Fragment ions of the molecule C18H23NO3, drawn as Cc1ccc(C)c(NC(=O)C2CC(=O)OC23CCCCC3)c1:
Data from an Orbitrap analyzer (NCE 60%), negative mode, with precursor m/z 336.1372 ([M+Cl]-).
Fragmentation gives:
41.9980 (2, CNO-), 120.0812 (32, C8H10N-), 135.0808 (2, C9H11O-), 156.0811 (18, C11H10N-), 158.0966 (6, C11H12N-), 174.0916 (100, C11H12NO-), 184.0758 (4, C12H10NO-), 202.0864 (80, C12H12NO2-)
